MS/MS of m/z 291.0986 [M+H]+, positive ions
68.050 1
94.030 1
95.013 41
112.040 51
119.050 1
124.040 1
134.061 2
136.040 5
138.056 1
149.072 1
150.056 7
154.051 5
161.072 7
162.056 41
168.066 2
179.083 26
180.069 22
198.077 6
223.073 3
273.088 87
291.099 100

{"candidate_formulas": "C8H20Cl2N4O3 (+0.3 ppm), C10H10F4N6 (+3.5 ppm), C14H14N2O5 (+3.6 ppm), C14H23ClS2 (-5.7 ppm); 45 CHNOPSFCl formulas within 10 ppm", "formula": "C14H14N2O5", "groups": "amide, furan", "smiles": "O=C(NC1COCC1NC(=O)c1ccco1)c1ccco1", "instrument": "Bruker timsTOF Pro 2", "collision_energy": "20 eV", "ccs": "161.4"}
